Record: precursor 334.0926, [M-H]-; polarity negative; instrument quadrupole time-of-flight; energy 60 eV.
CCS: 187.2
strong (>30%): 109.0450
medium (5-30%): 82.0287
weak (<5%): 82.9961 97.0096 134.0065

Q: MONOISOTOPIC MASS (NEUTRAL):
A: 335.0991
Q: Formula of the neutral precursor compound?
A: C17H18FNO3S
Q: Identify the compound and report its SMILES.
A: O=C(O)c1sccc1CN1CCC(O)(Cc2ccc(F)cc2)C1
